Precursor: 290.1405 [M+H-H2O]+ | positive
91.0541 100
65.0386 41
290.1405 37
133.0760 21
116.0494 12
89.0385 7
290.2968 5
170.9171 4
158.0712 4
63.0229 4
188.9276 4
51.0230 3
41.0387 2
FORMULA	C17H17N5O
FRAGMENTS	158.0712 C9H8N3+, 91.0541 C7H7+, 89.0385 C7H5+
RDBE	12
NAME	Ogerin
SMILES	Nc1nc(NCc2ccccc2)nc(-c2ccccc2CO)n1
INSTRUMENT	Orbitrap ID-X, MSn scans merged into one pseudo-MS2
COLLISION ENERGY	merged NCE 20/40/45/60
